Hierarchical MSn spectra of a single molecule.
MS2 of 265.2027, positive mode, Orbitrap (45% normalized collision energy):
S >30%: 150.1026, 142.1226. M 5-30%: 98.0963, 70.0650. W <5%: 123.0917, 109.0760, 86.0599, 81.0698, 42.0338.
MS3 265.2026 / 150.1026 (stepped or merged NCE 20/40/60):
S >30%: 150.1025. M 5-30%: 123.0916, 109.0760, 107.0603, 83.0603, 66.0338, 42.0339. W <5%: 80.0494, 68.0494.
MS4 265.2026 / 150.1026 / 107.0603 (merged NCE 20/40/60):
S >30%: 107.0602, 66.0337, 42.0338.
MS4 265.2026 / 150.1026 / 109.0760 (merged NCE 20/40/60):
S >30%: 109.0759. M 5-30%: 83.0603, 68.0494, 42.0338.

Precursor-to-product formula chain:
C14H25N4O+, minus C6H13NO gives C8H12N3+, minus C2H5N gives C6H7N2+
C14H25N4O+, minus C6H13NO gives C8H12N3+, minus C2H3N gives C6H9N2+
Adduct	[M+H]+
Formula	C14H24N4O
Smiles	Cc1cc(NCCN2CCOC(C)(C)C2)nc(C)n1
